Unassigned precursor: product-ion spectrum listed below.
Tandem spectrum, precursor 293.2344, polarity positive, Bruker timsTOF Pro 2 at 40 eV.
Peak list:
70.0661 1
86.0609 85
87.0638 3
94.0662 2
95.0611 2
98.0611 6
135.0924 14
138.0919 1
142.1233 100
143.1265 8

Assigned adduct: [M+H]+. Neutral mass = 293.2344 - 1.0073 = 292.2271 Da.
A 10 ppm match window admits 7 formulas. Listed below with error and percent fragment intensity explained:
C13H29FN4O2 -1.1 ppm, 92%
C16H28N4O +2.8 ppm, 95%
C14H33N2O2P -2.9 ppm, 84%
C9H25FN10 +8.1 ppm, 46%
C13H32N4OS -8.8 ppm, 84%
The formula C16H28N4O best accounts for the observed fragments, at +2.8 ppm and RDBE 5.
So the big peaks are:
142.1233 C8H16NO+, loss of C8H13N3
135.0924 C8H11N2+, loss of C8H18N2O
98.0611 C5H8NO+, loss of C11H21N3
86.0609 C4H8NO+, loss of C12H21N3
Substructures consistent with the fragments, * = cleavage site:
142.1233 *CCCC(=O)NCC(C)C
135.0924 *CCC(C*)c1cnn(C)c1
98.0611 *C(=O)NCC(C)C
Assigned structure CC(C)CNC(=O)CCCN1CCC(c2cnn(C)c2)C1; molecular formula C16H28N4O.
